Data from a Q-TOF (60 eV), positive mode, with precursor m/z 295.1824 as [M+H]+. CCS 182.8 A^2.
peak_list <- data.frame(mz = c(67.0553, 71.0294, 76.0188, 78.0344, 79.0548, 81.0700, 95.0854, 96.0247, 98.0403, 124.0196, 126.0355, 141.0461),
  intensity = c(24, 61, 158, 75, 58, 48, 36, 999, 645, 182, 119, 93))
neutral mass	294.1744
formula	C16H23FN2O2
rdbe	6
smiles	O=C(NCC(CO)CC1CCCCC1)c1cncc(F)c1
